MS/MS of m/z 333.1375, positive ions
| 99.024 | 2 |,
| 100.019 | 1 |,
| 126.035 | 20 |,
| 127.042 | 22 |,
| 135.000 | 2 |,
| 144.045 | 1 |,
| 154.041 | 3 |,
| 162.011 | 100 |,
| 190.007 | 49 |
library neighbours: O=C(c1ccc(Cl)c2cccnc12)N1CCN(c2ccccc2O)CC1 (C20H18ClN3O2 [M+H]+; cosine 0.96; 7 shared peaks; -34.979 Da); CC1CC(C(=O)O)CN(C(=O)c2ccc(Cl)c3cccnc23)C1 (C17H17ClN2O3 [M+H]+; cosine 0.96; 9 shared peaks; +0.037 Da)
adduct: [M+H]+
neutral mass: 332.1292
formula: C18H21ClN2O2
smiles: CC(C)C1(CO)CCN(C(=O)c2ccc(Cl)c3cccnc23)C1
instrument: Bruker timsTOF Pro 2
collision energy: 60 eV
ccs: 176.6
